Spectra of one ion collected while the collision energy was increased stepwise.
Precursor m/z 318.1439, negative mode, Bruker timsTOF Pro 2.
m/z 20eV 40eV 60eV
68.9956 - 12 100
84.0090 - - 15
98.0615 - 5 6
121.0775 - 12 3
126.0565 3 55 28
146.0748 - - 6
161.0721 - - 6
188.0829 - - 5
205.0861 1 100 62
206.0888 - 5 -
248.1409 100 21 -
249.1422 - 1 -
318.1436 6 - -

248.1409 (C13H18N3O2-) is most intense at low collision energy but is overtaken by 68.9956 (CF3-) at high collision energy.
{"adduct": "[M-H]-", "fragments": "248.1409 C13H18N3O2-, 126.0565 C6H8NO2-, 121.0775 C7H9N2-, 68.9956 CF3-", "formula": "C14H20F3N3O2", "smiles": "CC(C)C(NC(=O)c1cc(C2CC2)n(C)n1)C(O)C(F)(F)F"}
